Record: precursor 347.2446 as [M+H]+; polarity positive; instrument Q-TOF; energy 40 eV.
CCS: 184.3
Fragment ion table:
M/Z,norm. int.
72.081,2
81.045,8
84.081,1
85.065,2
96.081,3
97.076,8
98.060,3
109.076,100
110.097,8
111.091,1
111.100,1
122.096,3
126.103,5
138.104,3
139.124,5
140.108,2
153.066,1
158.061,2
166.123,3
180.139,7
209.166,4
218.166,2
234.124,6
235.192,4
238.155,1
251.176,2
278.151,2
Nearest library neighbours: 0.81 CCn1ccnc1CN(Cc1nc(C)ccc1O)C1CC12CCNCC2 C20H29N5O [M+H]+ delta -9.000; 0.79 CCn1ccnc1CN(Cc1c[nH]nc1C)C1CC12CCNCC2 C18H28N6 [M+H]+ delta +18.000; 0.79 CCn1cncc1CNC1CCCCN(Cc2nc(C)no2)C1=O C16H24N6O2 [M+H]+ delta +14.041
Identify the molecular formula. C19H30N4O2
Which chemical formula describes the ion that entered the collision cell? C19H31N4O2+
Annotate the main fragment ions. 234.124 C12H16N3O2+; 180.139 C11H18NO+; 139.124 C8H15N2+; 126.103 C6H12N3+; 110.097 C7H12N+; 109.076 C6H9N2+; 97.076 C5H9N2+; 81.045 C4H5N2+
Best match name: N-{6-azaspiro[2.5]octan-1-yl}-N-[(1-ethyl-1H-imidazol-2-yl)methyl]oxane-3-carboxamide
Give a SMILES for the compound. CCn1ccnc1CN(C(=O)C1CCCOC1)C1CC12CCNCC2
